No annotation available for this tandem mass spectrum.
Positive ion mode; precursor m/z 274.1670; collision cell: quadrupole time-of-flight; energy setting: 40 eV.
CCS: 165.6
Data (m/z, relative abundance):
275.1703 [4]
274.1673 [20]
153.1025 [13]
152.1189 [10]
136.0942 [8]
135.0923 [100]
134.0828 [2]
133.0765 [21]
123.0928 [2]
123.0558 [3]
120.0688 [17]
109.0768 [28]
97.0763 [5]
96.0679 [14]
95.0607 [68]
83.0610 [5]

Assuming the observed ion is [M+H]+, M is 274.1670 - 1.0073 = 273.1597 Da.
10 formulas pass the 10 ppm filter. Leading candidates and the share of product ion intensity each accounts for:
C11H20FN5O2 -1.4 ppm, 89%
C6H21ClFN9 +1.7 ppm, 48%
C14H19N5O +2.8 ppm, 95%
C12H24N3O2P -3.3 ppm, 89%
C11H23N5OS -9.5 ppm, 89%
Consensus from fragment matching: C14H19N5O (+2.8 ppm error, RDBE 8).
Here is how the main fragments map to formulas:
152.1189 C8H14N3+, loss of C6H6N2O
135.0923 C8H11N2+, loss of C6H9N3O
133.0765 C8H9N2+, loss of C6H11N3O
120.0688 C7H8N2+, loss of C7H12N3O
109.0768 C6H9N2+, loss of C8H11N3O
97.0763 C5H9N2+, loss of C9H11N3O
95.0607 C5H7N2+, loss of C9H13N3O
Spectrum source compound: Cc1cn2c(n1)CCC(NC(=O)Cc1cnn(C)c1)C2, C14H19N5O.
Any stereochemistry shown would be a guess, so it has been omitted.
